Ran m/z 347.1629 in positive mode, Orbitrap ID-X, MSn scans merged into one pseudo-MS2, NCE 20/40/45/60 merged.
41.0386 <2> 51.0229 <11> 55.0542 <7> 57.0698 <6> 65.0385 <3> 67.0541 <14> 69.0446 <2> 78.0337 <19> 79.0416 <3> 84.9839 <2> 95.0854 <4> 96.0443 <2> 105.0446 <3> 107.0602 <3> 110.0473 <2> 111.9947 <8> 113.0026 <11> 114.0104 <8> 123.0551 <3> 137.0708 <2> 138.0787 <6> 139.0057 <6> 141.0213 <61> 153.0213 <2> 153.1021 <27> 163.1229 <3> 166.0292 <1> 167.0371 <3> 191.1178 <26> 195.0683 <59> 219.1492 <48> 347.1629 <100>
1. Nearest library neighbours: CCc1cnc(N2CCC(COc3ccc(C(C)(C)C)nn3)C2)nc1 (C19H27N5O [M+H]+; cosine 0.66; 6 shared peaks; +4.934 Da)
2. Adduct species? [M+H]+
3. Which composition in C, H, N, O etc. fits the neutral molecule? C18H23ClN4O
4. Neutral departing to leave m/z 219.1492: C5H5ClN2
5. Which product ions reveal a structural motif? 57.0698 = butyl cation
6. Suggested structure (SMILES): CC(C)(C)c1ccc(=O)n(C2CCN(c3ccncc3Cl)CC2)n1
